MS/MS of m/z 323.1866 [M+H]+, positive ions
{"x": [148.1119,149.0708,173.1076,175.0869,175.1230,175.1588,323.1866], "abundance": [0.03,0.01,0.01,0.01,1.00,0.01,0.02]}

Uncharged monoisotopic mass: 322.1794. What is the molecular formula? C19H22N4O. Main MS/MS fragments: 175.1230 C11H15N2+. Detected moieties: aniline nitrogen; nitrile; benzene ring; pyridine. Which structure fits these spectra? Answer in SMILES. CCN(CC)c1ccc(C=Nn2c(C)cc(C)c(C#N)c2=O)cc1. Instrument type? Orbitrap ID-X. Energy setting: NCE 20.
